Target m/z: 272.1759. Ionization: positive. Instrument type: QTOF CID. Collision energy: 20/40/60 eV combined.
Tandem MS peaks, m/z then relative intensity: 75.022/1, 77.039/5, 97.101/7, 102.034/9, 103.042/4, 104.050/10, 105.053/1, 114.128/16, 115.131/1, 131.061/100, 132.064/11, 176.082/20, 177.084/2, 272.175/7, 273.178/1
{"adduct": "[M+H]+", "formula": "C16H21N3O", "fragments": "176.082 C9H10N3O+, 131.061 C8H7N2+, 114.128 C7H16N+", "diagnostic_ions": "77.039 = phenyl", "groups": "amide; aniline nitrogen; nitrile; benzene ring", "smiles": "CC1CCCC(NC(=O)CNc2ccc(C#N)cc2)C1"}
